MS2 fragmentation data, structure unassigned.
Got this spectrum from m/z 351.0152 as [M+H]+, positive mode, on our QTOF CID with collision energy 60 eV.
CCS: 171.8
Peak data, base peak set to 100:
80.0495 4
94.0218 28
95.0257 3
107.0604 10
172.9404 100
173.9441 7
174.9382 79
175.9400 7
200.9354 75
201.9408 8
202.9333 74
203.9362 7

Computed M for [M+H]+: 351.0152 - 1.0073 = 350.0079
Allowing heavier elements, C15H12BrFN2O2 fits at +3.7 ppm (RDBE 10).
Can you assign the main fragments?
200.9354 C7H3BrFO+, loss of C8H10N2O
172.9404 C6H3BrF+, loss of C9H10N2O2
107.0604 C6H7N2+, loss of C9H6BrFO2
94.0218 C6H3F+, loss of C9H10BrN2O2
Possible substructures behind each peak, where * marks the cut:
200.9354 *C(=O)c1ccc(F)cc1Br
172.9404 *c1ccc(F)cc1Br
107.0604 *Nc1ccc(N*)cc1
94.0218 *c1ccc(F)cc1*
Spectrum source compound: CC(=O)Nc1ccc(NC(=O)c2ccc(F)cc2Br)cc1, C15H12BrFN2O2.
